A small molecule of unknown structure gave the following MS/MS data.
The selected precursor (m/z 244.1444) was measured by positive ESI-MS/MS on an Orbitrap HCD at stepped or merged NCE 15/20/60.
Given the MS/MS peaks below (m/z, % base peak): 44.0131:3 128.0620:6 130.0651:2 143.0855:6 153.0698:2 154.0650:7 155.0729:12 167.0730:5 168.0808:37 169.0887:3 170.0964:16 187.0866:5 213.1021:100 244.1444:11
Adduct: [M+H]+
Formula: C14H17N3O
Smiles: CNC1CCc2[nH]c3ccc(C(N)=O)cc3c2C1
Name: Frovatriptan
